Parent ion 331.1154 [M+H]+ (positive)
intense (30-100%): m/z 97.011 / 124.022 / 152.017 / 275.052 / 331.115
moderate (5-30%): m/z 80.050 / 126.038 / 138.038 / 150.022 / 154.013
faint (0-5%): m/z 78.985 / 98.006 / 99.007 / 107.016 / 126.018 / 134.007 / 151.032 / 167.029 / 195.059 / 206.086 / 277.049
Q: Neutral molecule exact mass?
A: 330.1072
Q: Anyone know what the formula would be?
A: C14H22N2O3S2
Q: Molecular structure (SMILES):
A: CC(C)(C)N(CCS(C)(=O)=O)C(=O)c1scnc1C1CC1
Q: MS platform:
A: Bruker timsTOF Pro 2
Q: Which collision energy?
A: 20/40/60 eV combined
Q: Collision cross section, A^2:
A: 169.9
